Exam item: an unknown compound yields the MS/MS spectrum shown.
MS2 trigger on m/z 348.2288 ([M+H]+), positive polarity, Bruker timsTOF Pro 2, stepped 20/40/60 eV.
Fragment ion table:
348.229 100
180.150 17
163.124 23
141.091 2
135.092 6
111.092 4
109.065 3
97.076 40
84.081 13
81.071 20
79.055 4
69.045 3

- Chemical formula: C19H29N3O3
- Assigned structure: CCn1ccnc1C1CCCCN1C(=O)C1CCC(C(=O)OC)CC1
